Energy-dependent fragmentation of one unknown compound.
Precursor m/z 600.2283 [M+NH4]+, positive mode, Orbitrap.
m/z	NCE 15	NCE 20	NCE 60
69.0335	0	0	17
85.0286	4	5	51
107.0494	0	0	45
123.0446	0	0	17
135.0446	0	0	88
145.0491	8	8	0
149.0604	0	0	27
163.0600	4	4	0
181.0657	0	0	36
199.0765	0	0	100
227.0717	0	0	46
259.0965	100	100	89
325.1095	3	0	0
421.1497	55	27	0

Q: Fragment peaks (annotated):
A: 421.1497 C21H25O9+; 259.0965 C15H15O4+; 227.0717 C14H11O3+; 149.0604 C9H9O2+; 135.0446 C8H7O2+; 123.0446 C7H7O2+; 107.0494 C7H7O+; 85.0286 C4H5O2+
Q: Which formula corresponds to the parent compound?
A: C27H34O14
Q: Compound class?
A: Phenylpropanoids and polyketides > Stilbenes
Q: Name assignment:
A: Gnetifolin K
Q: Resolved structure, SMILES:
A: COc1cc(C=Cc2cc(O)cc(OC3OC(CO)C(O)C(O)C3O)c2)ccc1OC1OC(CO)C(O)C(O)C1O
Q: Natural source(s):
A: Gnetum gnemon
